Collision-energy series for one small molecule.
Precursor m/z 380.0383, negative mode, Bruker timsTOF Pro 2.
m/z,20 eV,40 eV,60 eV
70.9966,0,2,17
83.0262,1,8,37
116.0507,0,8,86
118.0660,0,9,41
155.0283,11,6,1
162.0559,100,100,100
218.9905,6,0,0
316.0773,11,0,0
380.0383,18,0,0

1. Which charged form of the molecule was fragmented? [M-H]-
2. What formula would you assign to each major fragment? 162.0559 C9H8NO2-, 155.0283 C6H7N2OS-, 118.0660 C8H8N-, 116.0507 C8H6N-
3. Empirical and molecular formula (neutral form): C15H15N3O5S2
4. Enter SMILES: CC(=O)Nc1nc(C)c(S(=O)(=O)N2c3ccccc3CC2C(=O)O)s1
